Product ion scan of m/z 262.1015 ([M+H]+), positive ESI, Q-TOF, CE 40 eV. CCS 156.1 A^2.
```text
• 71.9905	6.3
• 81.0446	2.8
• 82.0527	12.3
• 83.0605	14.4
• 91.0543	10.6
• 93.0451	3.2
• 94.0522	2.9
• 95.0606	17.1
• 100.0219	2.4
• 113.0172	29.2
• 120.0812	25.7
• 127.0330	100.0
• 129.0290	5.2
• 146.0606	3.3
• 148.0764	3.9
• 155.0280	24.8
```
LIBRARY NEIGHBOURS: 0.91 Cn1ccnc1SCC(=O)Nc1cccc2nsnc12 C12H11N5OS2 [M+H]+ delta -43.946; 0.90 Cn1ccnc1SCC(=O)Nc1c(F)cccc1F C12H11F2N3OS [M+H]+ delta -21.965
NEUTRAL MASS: 261.0936
CANDIDATE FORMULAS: C13H15N3OS (+2.5 ppm), C18H12FN (-4.4 ppm), C12H20ClNOS (-4.6 ppm); 24 CHNOPSFCl formulas within 10 ppm
FORMULA: C13H15N3OS
GROUPS: amide; thioether; benzene ring; imidazole
SMILES: CN(C(=O)CSc1nccn1C)c1ccccc1
NAME: N-methyl-2-[(1-methyl-1H-imidazol-2-yl)sulfanyl]-N-phenylacetamide
